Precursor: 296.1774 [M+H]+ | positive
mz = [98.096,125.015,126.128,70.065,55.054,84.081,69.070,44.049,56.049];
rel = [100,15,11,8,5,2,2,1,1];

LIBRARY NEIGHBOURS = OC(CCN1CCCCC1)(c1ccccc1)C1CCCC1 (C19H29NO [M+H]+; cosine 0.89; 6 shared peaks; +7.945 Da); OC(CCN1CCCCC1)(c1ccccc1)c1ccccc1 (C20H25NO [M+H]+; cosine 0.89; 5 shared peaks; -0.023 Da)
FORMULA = C17H26ClNO
DIAGNOSTIC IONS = 125.015 = chlorobenzyl, 84.081 = tetrahydropyridinium (piperidine type)
CLASS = Benzenoids > Benzene and substituted derivatives > Halobenzenes
NAME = Pitolisant
SMILES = Clc1ccc(CCCOCCCN2CCCCC2)cc1
INSTRUMENT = Orbitrap ID-X
COLLISION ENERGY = NCE 60%
